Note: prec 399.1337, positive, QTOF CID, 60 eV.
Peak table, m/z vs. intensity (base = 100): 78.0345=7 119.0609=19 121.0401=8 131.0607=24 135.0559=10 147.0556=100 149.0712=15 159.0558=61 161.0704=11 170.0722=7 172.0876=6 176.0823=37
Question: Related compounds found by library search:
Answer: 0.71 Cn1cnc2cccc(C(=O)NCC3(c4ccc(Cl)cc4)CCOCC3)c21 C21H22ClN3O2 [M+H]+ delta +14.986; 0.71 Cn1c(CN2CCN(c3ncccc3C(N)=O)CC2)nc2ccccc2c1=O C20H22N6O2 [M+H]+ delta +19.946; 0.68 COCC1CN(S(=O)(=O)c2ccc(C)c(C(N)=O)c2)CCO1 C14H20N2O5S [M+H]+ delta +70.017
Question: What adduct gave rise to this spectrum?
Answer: [M+H]+
Question: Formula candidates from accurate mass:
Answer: C19H19ClN6O2 (+1.6 ppm), C18H23ClN2O6 (+4.9 ppm), C12H15F5N8O2 (+6.6 ppm); 169 CHNOPSFCl formulas within 10 ppm
Question: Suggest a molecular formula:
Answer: C19H19ClN6O2
Question: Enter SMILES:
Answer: N1(c2ncccc2C(N)=O)CCN(Cc2nc3ccc(Cl)cc3c(=O)[nH]2)CC1
Question: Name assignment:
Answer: 2-{4-[(6-chloro-4-oxo-3,4-dihydroquinazolin-2-yl)methyl]piperazin-1-yl}pyridine-3-carboxamide
